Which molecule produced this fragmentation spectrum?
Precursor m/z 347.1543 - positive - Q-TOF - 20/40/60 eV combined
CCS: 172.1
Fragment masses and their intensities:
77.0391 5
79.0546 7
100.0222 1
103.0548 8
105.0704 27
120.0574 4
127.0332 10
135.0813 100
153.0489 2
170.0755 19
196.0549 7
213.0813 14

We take [M+H]+, so the intact neutral weighs 347.1543 - 1.0073 = 346.1470 Da.
A 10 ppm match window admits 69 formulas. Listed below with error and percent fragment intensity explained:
C10H22N10S2 0.0 ppm, 100%
C14H23FN4O3S -1.3 ppm, 100%
C17H22N4O2S +2.0 ppm, 100%
C15H27N2O3PS -2.8 ppm, 100%
C12H23ClN8S +4.4 ppm, 100%
Both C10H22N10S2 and C17H22N4O2S rationalize the MS/MS pattern to the same extent, and the correct formula is C17H22N4O2S (+2.0 ppm, RDBE 9).
Fragment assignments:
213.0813 C8H13N4OS+, loss of C9H10O
170.0755 C7H12N3S+, loss of C10H11NO2
135.0813 C9H11O+, loss of C8H12N4OS
127.0332 C5H7N2S+, loss of C12H16N2O2
105.0704 C8H9+, loss of C9H14N4O2S
103.0548 C8H7+, loss of C9H16N4O2S
79.0546 C6H7+, loss of C11H16N4O2S
Putative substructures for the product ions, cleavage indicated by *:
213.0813 *NC(=O)N1CCN(c2nccs2)CC1
170.0755 *N1CCN(c2nccs2)CC1
135.0813 *C(C)c1ccccc1OC
105.0704 *c1ccccc1C(*)C
The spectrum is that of N-[1-(2-methoxyphenyl)ethyl]-4-(1,3-thiazol-2-yl)piperazine-1-carboxamide, C17H22N4O2S, SMILES COc1ccccc1C(C)NC(=O)N1CCN(c2nccs2)CC1.
